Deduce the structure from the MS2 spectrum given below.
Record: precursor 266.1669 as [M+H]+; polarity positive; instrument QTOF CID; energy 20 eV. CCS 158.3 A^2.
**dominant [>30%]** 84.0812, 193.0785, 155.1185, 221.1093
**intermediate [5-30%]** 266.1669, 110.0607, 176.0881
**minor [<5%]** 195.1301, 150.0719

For [M+H]+ the neutral molecule weighs 266.1669 - 1.0073 = 265.1596.
How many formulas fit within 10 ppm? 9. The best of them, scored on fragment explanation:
C14H20FN3O +2.2 ppm, 100%
C7H17F2N9 +8.0 ppm, 71%
C9H23N5O2S +9.0 ppm, 71%
Alternative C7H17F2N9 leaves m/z 193.0785 unexplained; C14H20FN3O annotates it as C10H10FN2O+.
C14H20FN3O (+2.2 ppm, RDBE 6) gives the best fit to the product ions.
Main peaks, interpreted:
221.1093 C12H14FN2O+, loss of dimethylamine or ethylamine (C2H7N)
193.0785 C10H10FN2O+, loss of C4H11N
155.1185 C8H15N2O+, loss of C6H6FN
110.0607 C6H8NO+, loss of C8H13FN2
84.0812 C5H10N+, loss of C9H11FN2O; tetrahydropyridinium (piperidine type)
Bond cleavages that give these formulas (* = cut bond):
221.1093 *C(=O)N1CCC(Nc2ccccc2F)CC1
155.1185 *C1CCN(C(=O)NCC)CC1
110.0607 *C(=O)N1CCC(*)CC1
84.0812 *C1CCN(*)CC1
These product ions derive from CCNC(=O)N1CCC(Nc2ccccc2F)CC1, molecular formula C14H20FN3O.
